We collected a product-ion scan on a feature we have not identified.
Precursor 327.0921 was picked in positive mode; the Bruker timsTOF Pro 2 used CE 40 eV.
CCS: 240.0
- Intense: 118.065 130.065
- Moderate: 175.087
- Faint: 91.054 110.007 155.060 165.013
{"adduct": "[M+H]+", "formula": "C16H14N4O2S", "smiles": "NC(=O)C1Cc2ccccc2N1Cc1nc(-c2cccs2)no1"}
